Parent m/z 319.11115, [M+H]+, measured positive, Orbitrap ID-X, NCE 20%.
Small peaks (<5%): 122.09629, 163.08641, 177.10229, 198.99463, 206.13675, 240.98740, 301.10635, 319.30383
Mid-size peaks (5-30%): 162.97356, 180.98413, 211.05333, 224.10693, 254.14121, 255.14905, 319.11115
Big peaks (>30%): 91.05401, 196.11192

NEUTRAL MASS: 318.1038
PRECURSOR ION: C16H19N2O3S+
FRAGMENTS: 211.05333 C9H11N2O2S+; 91.05401 C7H7+
DIAGNOSTIC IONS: 91.05401 = benzyl/tropylium
FORMULA: C16H18N2O3S
RDBE: 9
GROUPS: amide, aniline nitrogen, sulfonamide, benzene ring
SMILES: C(C(=O)NC)c1ccc(NS(=O)(=O)Cc2ccccc2)cc1
